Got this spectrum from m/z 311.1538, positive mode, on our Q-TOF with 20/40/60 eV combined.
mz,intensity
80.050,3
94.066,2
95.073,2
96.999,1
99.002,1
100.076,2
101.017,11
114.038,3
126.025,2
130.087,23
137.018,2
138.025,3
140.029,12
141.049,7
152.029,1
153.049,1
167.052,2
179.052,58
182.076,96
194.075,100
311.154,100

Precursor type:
[M+H]+
Exact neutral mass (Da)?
310.1463
PRECURSOR_FORMULA:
C14H23N4O2S+
Which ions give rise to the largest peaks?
194.075 C9H12N3S+; 182.076 C8H12N3S+; 140.029 C5H6N3S+; 130.087 C6H12NO2+; 80.050 C5H6N+
Formula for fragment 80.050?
C5H6N+
The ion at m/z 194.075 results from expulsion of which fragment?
C5H11NO2
Anything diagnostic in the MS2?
100.076 = methylene-morpholinium
Deduce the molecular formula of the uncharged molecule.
C14H22N4O2S
How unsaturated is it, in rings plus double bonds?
6
Predicted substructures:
alcohol, tertiary amine, morpholine, imidazole
Best-matching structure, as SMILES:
Cc1nn2c(CN3CCOCC3CO)c(C(C)C)nc2s1
